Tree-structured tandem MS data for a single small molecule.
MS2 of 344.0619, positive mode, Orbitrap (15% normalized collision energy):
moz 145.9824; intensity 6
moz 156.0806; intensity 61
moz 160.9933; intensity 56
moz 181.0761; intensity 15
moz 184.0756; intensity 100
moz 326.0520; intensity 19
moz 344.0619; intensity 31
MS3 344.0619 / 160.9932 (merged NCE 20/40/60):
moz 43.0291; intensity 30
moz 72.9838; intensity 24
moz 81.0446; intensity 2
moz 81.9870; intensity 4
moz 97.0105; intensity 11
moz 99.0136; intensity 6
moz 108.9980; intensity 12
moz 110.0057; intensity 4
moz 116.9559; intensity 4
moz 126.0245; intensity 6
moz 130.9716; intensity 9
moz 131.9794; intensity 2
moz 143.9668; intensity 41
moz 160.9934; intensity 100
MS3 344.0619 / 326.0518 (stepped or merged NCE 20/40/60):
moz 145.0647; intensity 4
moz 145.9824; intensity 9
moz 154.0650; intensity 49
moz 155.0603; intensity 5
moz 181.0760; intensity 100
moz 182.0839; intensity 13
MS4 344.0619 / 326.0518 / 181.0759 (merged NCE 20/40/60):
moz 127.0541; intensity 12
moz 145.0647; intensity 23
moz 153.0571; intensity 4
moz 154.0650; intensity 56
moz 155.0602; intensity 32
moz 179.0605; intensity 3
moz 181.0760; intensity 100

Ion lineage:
C17H15ClN3OS+, minus C12H9NO gives C5H6ClN2S+
C17H15ClN3OS+, minus H2O gives C17H13ClN3S+, minus C5H4ClNS gives C12H9N2+
{"adduct": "[M+H]+", "formula": "C17H14ClN3OS", "smiles": "O=C(CNc1cccc2ccccc12)NN=Cc1ccc(Cl)s1"}
